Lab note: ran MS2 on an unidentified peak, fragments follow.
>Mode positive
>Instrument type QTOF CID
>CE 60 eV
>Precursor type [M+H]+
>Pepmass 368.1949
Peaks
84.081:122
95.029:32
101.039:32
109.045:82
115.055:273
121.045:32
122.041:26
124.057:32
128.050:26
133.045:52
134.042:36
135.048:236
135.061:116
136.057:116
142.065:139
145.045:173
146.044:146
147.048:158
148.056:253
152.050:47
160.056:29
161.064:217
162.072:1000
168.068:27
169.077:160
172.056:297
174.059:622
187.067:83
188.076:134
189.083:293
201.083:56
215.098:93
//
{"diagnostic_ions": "109.045 = fluorobenzyl", "formula": "C19H24F3N3O", "groups": "tertiary amine, benzene ring, pyrazole, aryl fluoride", "smiles": "CC1(C)Cc2c(cnn2-c2ccc(F)cc2)CN(CCOCC(F)F)C1"}
